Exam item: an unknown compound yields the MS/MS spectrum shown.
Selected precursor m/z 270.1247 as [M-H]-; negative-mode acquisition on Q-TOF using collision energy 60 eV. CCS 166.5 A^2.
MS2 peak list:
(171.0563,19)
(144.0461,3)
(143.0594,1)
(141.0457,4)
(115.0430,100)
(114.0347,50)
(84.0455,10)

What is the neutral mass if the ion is [M-H]-? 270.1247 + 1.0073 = 271.1320 Da.
With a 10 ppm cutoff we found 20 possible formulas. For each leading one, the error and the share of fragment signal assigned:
C15H17N3O2 -0.4 ppm, 99%
C8H17N9S -2.9 ppm, 80%
C8H14FN9O +5.3 ppm, 99%
C11H13N9 +9.5 ppm, 93%
Candidate C15H17N3O2 preferred (-0.4 ppm, RDBE 9); candidates such as C8H14FN9O achieve the same coverage only with more heteroatom kinds.
Explaining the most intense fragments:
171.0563 C10H7N2O-, loss of C5H9NO
141.0457 C9H5N2-, loss of C6H11NO2
115.0430 C8H5N-, loss of C7H11N2O2
114.0347 C8H4N-, loss of C7H12N2O2
84.0455 C4H6NO-, loss of C11H10N2O
Compound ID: (3S,4S)-1-(1H-indole-6-carbonyl)-4-methylpyrrolidine-3-carboxamide; molecular formula C15H17N3O2; SMILES CC1CN(C(=O)c2ccc3cc[nH]c3c2)CC1C(N)=O
